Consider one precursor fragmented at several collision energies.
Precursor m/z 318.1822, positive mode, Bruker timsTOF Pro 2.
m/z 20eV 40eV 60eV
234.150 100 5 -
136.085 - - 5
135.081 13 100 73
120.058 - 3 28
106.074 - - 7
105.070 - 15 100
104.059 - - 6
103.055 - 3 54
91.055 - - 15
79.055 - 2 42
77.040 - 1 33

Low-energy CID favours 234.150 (C14H20NO2+), whereas high-energy CID favours 105.070 (C8H9+).
{"adduct": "[M+H]+", "fragments": "234.150 C14H20NO2+; 135.081 C9H11O+; 105.070 C8H9+; 103.055 C8H7+; 91.055 C7H7+; 79.055 C6H7+; 77.040 C6H5+", "formula": "C17H23N3O3", "smiles": "COc1ccc(CCN2CCOC(C)C2c2nc(C)no2)cc1"}
